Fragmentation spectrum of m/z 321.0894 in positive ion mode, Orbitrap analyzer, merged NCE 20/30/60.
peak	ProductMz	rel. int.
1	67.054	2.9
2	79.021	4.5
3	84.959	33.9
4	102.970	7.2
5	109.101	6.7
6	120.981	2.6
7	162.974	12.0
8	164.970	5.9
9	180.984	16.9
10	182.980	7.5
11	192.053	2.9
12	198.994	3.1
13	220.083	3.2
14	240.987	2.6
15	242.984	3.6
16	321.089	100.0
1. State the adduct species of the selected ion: [M+Na]+
2. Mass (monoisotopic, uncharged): 298.1001
3. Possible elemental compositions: C14H14N6S (+0.4 ppm), C12H16FN4O2P (+2.3 ppm), C11H12F2N6O2 (+4.0 ppm), C13H18F4OS (-4.3 ppm), C15H16F2O4 (-5.0 ppm); 24 CHNOPSFCl formulas within 5 ppm
4. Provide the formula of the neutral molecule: C14H14N6S
5. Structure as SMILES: Cc1cc(SCc2cnn(C)n2)nc(-c2ccccn2)n1
